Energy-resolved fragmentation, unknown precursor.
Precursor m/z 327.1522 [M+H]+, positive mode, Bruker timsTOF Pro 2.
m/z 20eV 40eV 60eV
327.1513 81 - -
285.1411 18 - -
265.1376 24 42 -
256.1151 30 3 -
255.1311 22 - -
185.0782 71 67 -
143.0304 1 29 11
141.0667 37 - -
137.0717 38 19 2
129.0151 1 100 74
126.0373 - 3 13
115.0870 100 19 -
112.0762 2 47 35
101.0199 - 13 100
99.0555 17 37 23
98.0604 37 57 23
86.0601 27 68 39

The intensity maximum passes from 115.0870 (C5H11N2O+) at low energy to 101.0199 (C5H3F2+) at high energy.
Q: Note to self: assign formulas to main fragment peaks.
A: 285.1411 C14H19F2N2O2+; 256.1151 C13H16F2NO2+; 255.1311 C13H17F2N2O+; 185.0782 C10H11F2O+; 143.0304 C7H5F2O+; 129.0151 C6H3F2O+; 115.0870 C5H11N2O+; 112.0762 C6H10NO+
Q: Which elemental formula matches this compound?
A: C16H20F2N2O3
Q: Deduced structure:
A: CC(C)C(Oc1ccc(F)cc1F)C(=O)N1CCNC(=O)CC1
